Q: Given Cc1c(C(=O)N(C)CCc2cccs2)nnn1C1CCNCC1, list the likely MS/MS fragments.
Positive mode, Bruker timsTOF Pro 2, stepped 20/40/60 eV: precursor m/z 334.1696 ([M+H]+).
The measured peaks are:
above 30% of base peak at m/z 334.170 [C16H24N5OS+] 84.082 [C5H10N+] 251.100 223.090 136.077 82.066 [C5H8N+] 111.027 [C6H7S+] 153.139.
5-30% at m/z 165.103 84.045 [C4H6NO+] 108.081 166.069 249.142 306.165 167.119 236.151 [C11H18N5O+].
